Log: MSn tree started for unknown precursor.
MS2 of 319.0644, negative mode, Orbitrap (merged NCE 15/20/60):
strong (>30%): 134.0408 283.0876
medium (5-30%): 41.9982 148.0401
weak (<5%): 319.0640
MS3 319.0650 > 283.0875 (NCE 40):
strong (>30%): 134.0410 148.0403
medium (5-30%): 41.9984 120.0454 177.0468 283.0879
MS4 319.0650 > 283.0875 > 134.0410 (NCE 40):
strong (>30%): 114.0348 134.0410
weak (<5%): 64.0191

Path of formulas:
C16H13ClFN2O2- -(ClH)-> C16H12FN2O2- -(C8H7NO2)-> C8H5FN-
Adduct	[M+Cl]-
Formula	C16H13FN2O2
Smiles	O=C(NCc1cccc(O)c1)c1cc2cc(F)ccc2[nH]1
